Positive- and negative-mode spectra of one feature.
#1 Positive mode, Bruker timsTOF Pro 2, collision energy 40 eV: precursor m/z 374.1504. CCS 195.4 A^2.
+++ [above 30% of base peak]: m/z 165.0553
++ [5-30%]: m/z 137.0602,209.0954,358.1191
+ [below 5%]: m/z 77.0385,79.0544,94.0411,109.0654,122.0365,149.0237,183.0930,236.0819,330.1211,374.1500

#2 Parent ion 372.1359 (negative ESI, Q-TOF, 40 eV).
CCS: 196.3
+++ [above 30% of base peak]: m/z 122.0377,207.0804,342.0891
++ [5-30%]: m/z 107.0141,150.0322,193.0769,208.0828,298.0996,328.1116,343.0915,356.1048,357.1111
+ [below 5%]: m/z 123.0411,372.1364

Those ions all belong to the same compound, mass 373.1431 from 374.1504 as [M+H]+; 373.1432 from 372.1359 as [M-H]-.
Which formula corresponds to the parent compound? C22H19N3O3. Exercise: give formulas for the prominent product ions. from the [M-H]- precursor, 356.1048 C21H14N3O3-; 342.0891 C20H12N3O3-; 328.1116 C20H14N3O2-; 298.0996 C19H12N3O-; 193.0769 C13H9N2-. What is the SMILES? COc1ccc(C(=O)Nc2c(-c3ccccc3)nc3ccccn23)cc1OC.
